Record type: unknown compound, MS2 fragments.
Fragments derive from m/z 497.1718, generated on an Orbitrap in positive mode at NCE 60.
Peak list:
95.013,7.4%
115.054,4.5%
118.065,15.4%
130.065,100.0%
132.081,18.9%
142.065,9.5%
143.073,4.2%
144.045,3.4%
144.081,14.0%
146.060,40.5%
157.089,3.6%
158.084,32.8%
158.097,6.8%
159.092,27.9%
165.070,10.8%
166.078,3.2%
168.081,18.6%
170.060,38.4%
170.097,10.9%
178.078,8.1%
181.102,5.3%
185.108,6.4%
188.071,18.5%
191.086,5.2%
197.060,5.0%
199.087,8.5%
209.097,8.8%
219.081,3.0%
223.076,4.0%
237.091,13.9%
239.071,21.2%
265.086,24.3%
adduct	[M+H]+
formula	C29H24N2O6
name	EiM07-19711
smiles	CC(Oc1ccc2c(-c3ccccc3)cc(=O)oc2c1)C(=O)NC(Cc1c[nH]c2ccccc12)C(=O)O
